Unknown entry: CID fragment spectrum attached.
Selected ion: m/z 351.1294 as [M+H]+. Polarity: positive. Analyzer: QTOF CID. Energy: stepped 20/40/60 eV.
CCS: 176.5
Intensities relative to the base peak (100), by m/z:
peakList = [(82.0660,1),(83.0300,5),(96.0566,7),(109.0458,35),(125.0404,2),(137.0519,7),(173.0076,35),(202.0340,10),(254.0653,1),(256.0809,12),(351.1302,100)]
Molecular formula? C16H19FN4O2S
Which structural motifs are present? aniline nitrogen; sulfonamide; benzene ring; piperidine; aryl fluoride
Propose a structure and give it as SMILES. C1CC(Nc2cccnn2)CCN1S(=O)(=O)c1c(C)cccc1F
Q: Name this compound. N-[1-(2-fluoro-6-methylbenzenesulfonyl)piperidin-4-yl]pyridazin-3-amine
